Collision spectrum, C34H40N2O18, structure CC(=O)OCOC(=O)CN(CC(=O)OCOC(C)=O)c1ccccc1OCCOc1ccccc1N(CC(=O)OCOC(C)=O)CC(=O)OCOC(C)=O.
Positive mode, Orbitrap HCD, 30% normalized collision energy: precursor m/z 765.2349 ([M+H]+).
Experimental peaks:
+++ [above 30% of base peak]: 531.1994 / 415.1883 / 276.0865 [C14H14NO5+] / 204.0651 [C11H10NO3+] / 164.1070 / 160.0759.
